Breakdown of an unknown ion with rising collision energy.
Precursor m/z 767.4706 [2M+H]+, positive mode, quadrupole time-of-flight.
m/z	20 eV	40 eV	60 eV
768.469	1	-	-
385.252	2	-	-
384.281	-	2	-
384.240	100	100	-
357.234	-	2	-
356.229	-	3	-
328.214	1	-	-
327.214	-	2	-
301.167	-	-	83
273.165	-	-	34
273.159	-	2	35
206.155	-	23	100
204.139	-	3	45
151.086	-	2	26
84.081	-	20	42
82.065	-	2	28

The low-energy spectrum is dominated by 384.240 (C21H30N5O2+), the high-energy spectrum by 206.155 (C13H20NO+).
1. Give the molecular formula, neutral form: C21H29N5O2
2. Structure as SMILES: COc1ccccc1CC1CCN(C(=O)c2cn(C3CCNCC3)nn2)CC1
